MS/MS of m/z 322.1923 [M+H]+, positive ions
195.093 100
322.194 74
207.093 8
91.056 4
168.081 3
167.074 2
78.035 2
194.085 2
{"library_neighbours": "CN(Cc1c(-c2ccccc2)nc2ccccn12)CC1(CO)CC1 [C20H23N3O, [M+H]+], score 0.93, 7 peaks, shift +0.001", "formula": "C20H23N3O", "precursor_ion": "C20H24N3O+", "fragments": "207.093 C14H11N2+; 195.093 C13H11N2+", "name": "(1-cyclopropyl-2-methoxyethyl)({2-phenylimidazo[1,2-a]pyridin-3-yl}methyl)amine", "smiles": "COCC(NCc1c(-c2ccccc2)nc2ccccn12)C1CC1", "instrument": "Bruker timsTOF Pro 2", "collision_energy": "20/40/60 eV combined", "ccs": "178.1"}
